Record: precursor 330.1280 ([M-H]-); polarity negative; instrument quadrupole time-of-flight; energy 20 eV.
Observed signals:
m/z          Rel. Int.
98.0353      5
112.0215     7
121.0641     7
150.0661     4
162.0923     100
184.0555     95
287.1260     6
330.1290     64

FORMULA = C17H21N3O2S
NAME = 3-[(5-ethyl-1,3-thiazol-2-yl)methyl]-1-(8-methyl-3,4-dihydro-2H-1-benzopyran-3-yl)urea
SMILES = CCc1cnc(CNC(=O)NC2COc3c(C)cccc3C2)s1
